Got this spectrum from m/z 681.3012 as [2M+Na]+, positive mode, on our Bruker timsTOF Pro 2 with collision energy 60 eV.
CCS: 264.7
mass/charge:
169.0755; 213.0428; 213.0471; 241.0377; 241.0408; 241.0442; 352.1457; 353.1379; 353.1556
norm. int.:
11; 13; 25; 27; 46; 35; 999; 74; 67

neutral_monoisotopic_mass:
329.1562
Suggest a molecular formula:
C18H23N3OS
Looking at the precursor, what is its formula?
C36H46N6NaO2S2+
Major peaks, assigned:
352.1457 C18H23N3NaOS+; 241.0408 C11H10N2NaOS+
Annotated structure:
CCN(C(=O)CSc1nc(C)c(C)c(C)c1C#N)C1=CCCC1
